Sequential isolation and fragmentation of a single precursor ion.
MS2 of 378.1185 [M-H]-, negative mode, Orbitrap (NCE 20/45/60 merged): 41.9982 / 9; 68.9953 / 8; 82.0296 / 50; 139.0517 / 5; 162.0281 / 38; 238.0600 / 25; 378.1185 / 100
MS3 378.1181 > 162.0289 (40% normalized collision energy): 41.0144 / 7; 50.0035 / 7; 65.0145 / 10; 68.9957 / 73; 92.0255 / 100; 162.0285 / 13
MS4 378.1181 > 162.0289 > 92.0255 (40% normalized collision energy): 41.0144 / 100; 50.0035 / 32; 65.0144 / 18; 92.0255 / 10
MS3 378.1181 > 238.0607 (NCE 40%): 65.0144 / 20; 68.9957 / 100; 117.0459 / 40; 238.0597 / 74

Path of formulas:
C17H15F3N5O2- -(C12H12N2O2)-> C5H3F3N3- -(CHF3)-> C4H2N3-
C17H15F3N5O2- -(C6H8N2O2)-> C11H7F3N3-
formula	C17H16F3N5O2
smiles	O=C1CC(CNC(=O)c2cccc(Nc3nccc(C(F)(F)F)n3)c2)CN1
